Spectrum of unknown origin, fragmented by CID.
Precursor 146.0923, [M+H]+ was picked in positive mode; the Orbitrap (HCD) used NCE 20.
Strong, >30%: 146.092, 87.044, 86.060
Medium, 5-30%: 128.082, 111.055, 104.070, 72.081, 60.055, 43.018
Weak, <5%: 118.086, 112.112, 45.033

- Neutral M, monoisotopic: 145.0851
- Which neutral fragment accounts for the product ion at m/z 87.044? CH5N3
- Molecular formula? C5H11N3O2
- To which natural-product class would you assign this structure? Amino acids and Peptides / Small peptides
- Name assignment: 4-Guanidinobutyric acid
- Structure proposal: NC(N)=NCCCC(=O)O
